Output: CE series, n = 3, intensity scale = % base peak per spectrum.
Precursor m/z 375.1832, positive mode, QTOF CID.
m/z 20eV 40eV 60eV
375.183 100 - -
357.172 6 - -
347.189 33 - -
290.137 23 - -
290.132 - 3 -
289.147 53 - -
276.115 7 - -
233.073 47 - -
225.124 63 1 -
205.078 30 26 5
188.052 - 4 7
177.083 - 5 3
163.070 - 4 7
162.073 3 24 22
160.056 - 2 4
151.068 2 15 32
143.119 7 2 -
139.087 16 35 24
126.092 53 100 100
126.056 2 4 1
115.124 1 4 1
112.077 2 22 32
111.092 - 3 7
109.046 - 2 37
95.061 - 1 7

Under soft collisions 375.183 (C19H24FN4O3+) leads; under hard collisions 126.092 (C7H12NO+) leads.
Q: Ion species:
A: [M+H]+
Q: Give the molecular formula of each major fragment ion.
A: 347.189 C18H24FN4O2+; 289.147 C15H18FN4O+; 233.073 C12H10FN2O2+; 205.078 C11H10FN2O+; 151.068 C8H8FN2+; 126.092 C7H12NO+; 112.077 C6H10NO+; 109.046 C7H6F+
Q: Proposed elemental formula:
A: C19H23FN4O3
Q: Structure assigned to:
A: 4-{3-[3-(4-fluoro-3-methylphenyl)-1,2,4-oxadiazol-5-yl]propanoyl}-1,3,3-trimethylpiperazin-2-one
Q: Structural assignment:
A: Cc1cc(-c2noc(CCC(=O)N3CCN(C)C(=O)C3(C)C)n2)ccc1F
